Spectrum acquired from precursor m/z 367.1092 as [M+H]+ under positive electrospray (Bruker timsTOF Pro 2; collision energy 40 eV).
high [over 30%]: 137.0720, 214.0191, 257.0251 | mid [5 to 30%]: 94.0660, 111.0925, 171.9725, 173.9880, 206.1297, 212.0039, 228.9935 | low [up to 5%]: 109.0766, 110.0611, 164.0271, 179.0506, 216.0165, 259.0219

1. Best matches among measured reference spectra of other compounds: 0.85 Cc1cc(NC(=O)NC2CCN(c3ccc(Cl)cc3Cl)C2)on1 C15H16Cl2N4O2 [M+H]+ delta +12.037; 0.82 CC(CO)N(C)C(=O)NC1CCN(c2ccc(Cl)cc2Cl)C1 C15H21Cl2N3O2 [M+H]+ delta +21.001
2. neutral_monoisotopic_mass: 366.1014
3. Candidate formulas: C11H17F2N6O4P (+0.6 ppm), C17H20Cl2N4O (+1.4 ppm), C14H26Cl2F2O2S (+5.6 ppm), C12H17ClF6N4 (-7.3 ppm); 134 CHNOPSFCl formulas within 10 ppm
4. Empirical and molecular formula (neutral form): C17H20Cl2N4O
5. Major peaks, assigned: 257.0251 C11H11Cl2N2O+, 228.9935 C9H7Cl2N2O+, 214.0191 C10H10Cl2N+, 212.0039 C10H8Cl2N+, 173.9880 C7H6Cl2N+, 171.9725 C7H4Cl2N+, 111.0925 C6H11N2+, 94.0660 C6H8N+
6. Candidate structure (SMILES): N#CC1CCN(C(=O)NC2CCN(c3ccc(Cl)cc3Cl)C2)CC1
7. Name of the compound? 4-cyano-N-[1-(2,4-dichlorophenyl)pyrrolidin-3-yl]piperidine-1-carboxamide
